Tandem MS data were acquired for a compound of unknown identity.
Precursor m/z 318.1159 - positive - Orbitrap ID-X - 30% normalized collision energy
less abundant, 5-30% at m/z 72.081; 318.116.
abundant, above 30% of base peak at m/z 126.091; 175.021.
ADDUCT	[M+H]+
FORMULA	C17H19NO3S
SMILES	O=C(CCS(=O)(=O)c1ccc2ccccc2c1)N1CCCC1
NAME	2-naphthyl 3-oxo-3-(1-pyrrolidinyl)propyl sulfone
